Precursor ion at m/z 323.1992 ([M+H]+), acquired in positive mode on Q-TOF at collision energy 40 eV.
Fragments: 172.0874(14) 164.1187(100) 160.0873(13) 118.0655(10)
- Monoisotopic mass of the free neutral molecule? 322.1906
- What's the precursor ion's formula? C18H23N6+
- Fragment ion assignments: 172.0874 C10H10N3+; 164.1187 C9H14N3+; 160.0873 C9H10N3+; 118.0655 C8H8N+
- Ion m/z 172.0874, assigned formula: C10H10N3+
- Loss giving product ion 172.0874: C8H13N3
- What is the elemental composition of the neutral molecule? C18H22N6
- What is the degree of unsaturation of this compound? 11
- Please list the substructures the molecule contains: aniline nitrogen, benzene ring, pyrimidine
- Suggested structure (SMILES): CCc1cc(NCc2nnc(-c3ccccc3)n2C)nc(CC)n1
